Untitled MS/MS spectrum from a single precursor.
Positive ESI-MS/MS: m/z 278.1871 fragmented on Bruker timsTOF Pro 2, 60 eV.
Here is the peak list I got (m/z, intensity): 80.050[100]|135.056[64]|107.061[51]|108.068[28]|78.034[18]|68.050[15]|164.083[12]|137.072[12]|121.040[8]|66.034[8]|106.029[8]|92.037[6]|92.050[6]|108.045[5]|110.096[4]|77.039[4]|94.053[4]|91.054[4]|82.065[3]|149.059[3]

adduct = [M+H]+
neutral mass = 277.1790
precursor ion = C15H24N3O2+
fragments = 164.083 C8H10N3O+, 137.072 C7H9N2O+, 135.056 C7H7N2O+, 108.068 C6H8N2+, 107.061 C6H7N2+, 80.050 C5H6N+, 78.034 C5H4N+, 68.050 C4H6N+
formula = C15H23N3O2
rdbe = 6
groups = amide, methoxy, aniline nitrogen, pyridine
smiles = CNc1ccc(C(=O)N2CCCCC(COC)C2)cn1
name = 5-[3-(methoxymethyl)azepane-1-carbonyl]-N-methylpyridin-2-amine
